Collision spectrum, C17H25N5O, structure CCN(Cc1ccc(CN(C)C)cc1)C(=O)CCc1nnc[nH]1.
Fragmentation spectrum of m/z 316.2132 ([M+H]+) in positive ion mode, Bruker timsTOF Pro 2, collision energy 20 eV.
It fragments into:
• 124.0510: 6 C5H6N3O+
• 148.1129: 100 C10H14N+
• 271.1561: 23 C15H19N4O+
• 316.2140: 46 C17H26N5O+
CCS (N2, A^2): 168.4
